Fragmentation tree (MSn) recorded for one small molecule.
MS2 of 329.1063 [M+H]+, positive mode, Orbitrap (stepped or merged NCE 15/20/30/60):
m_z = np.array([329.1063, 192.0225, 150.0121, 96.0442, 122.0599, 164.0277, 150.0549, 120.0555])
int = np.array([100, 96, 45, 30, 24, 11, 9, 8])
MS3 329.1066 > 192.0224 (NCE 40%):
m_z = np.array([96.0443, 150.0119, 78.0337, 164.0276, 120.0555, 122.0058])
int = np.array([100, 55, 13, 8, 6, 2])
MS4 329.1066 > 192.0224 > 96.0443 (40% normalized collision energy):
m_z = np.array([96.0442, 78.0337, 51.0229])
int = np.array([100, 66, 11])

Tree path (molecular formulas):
C16H17N4O2S+ -(C8H11NO)-> C8H6N3OS+
1. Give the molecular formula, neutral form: C16H16N4O2S
2. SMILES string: CCOc1ccc(NC(=O)CSc2nnc3ccccn23)cc1
3. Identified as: N-(4-ethoxyphenyl)-2-([1,2,4]triazolo[4,3-a]pyridin-3-ylsulfanyl)acetamide
